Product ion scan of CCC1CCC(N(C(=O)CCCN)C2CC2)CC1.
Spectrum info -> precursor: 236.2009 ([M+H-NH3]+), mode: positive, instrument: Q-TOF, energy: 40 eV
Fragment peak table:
BEGIN PEAKS
126.092[1000] "C7H12NO+"
84.045[264] "C4H6NO+"
69.070[209] "C5H9+"
END PEAKS
CCS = 158.0
